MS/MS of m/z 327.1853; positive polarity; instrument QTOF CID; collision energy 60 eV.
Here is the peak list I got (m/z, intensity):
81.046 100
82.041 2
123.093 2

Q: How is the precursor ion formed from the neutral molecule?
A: [M+H]+
Q: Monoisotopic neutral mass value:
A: 326.1776
Q: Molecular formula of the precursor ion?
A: C15H27N4O2S+
Q: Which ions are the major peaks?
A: 81.046 C4H5N2+
Q: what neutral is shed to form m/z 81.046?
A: C11H22N2O2S
Q: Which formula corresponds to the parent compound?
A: C15H26N4O2S
Q: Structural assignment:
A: CC(C)n1cc(CN2CCN(C3CCS(=O)(=O)C3)CC2)cn1
